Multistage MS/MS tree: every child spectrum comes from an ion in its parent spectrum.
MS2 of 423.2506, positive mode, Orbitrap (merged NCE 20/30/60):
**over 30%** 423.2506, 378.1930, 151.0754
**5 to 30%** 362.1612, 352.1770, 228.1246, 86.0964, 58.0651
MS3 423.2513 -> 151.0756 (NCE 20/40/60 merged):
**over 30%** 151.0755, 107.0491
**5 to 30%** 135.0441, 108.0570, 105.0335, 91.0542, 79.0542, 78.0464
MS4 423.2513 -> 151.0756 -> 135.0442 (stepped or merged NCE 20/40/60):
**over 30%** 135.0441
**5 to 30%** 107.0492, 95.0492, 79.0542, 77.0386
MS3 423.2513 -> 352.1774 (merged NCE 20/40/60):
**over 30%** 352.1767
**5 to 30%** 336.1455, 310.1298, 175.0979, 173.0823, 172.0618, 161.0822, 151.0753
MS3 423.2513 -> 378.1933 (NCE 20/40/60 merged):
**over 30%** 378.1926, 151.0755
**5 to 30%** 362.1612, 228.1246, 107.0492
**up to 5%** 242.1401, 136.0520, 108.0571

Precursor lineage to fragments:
C23H31N6O2+ -(C14H20N6)-> C9H11O2+ -(CH4)-> C8H7O2+
C23H31N6O2+ -(C4H9N)-> C19H22N5O2+
C23H31N6O2+ -(C2H7N)-> C21H24N5O2+
{"adduct": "[M+H]+", "formula": "C23H30N6O2", "smiles": "COc1ccc(Cc2nc3c4c(C)c(C)n(CCCN(C)C)c4ncn3n2)cc1OC"}
